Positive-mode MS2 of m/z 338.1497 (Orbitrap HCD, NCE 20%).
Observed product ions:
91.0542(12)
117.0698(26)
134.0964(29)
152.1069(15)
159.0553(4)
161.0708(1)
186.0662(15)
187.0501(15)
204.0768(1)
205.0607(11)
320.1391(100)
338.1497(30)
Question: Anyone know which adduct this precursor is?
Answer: [M+H]+
Question: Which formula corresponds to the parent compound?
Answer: C19H19N3O3
Question: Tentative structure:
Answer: O=C(Cc1n[nH]c(=O)c2ccccc12)NC(CO)Cc1ccccc1
